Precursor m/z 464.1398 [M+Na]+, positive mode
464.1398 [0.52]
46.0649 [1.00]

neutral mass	441.1522
formula	C23H24FN3O3S
smiles	COc1ccccc1OCC(=O)N1CCN(Cc2nc(-c3ccc(F)cc3)cs2)CC1
instrument	Orbitrap ID-X
collision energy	45% (normalized)
